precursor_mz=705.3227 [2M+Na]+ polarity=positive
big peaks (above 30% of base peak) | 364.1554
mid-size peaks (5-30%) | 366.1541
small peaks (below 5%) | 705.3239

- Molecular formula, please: C17H27NO4S
- Which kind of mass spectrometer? Bruker timsTOF Pro 2
- Energy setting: 20/40/60 eV combined
- Collision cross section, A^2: 268.9
